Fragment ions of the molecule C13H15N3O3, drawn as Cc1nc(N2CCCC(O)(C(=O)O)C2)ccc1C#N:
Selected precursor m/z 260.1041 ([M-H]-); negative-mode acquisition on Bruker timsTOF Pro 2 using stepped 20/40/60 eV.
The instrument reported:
<mass>91.0303 117.0456 131.0604 132.0569 198.1038 214.0991 216.1144 260.1045</mass>
<height>209 20 23 1000 25 220 421 802</height>
<annotation>"" "C7H5N2-" "C8H7N2-" "C7H6N3-" "C12H12N3-" "C12H12N3O-" "C12H14N3O-" "C13H14N3O3-"</annotation>
CCS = 163.8
